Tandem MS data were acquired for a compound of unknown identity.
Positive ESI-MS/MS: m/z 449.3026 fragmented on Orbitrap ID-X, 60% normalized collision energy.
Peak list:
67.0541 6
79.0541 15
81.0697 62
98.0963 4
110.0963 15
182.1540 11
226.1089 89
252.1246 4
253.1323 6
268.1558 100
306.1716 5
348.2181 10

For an [M+H]+ ion, the uncharged species has mass 449.3026 - 1.0073 = 448.2953 Da.
29 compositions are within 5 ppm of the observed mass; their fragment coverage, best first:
C26H36N6O +0.6 ppm, 100%
C23H45FN2OS2 -0.9 ppm, 100%
C22H41FN2O6 +1.0 ppm, 100%
C24H41N4O2P -3.1 ppm, 67%
Coverage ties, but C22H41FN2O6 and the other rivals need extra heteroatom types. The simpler C26H36N6O is right (+0.6 ppm; RDBE 12).
Reading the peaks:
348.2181 C21H26N5+, loss of C5H11NO
268.1558 C15H18N5+, loss of C11H19NO
226.1089 C12H12N5+, loss of C14H25NO
182.1540 C11H20NO+, loss of C15H17N5
110.0963 C7H12N+, loss of C19H25N5O
81.0697 C6H9+, loss of C20H28N6O
79.0541 C6H7+, loss of C20H30N6O
Annotation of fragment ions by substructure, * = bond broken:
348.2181 *C1CCC(Nc2nccc(-c3ccc4nn(C)c(C(C)C)c4c3)n2)CC1
268.1558 *Nc1nccc(-c2ccc3nn(C)c(C(C)C)c3c2)n1
226.1089 *Nc1nccc(-c2ccc3nn(C)c(*)c3c2)n1
182.1540 *C1CCC(NC2CCOCC2)CC1
Best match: CC(C)c1c2cc(-c3ccnc(NC4CCC(NC5CCOCC5)CC4)n3)ccc2nn1C [C26H36N6O]
